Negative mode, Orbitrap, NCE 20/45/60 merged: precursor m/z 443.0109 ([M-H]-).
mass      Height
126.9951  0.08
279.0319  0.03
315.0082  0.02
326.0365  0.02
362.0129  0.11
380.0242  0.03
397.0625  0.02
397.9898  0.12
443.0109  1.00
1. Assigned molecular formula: C22H15Cl3N2O2
2. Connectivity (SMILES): c1cc(Cl)ccc1C(C#N)c1cc(C)c(NC(=O)c2cc(Cl)ccc2O)cc1Cl
3. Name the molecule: ZT-1a
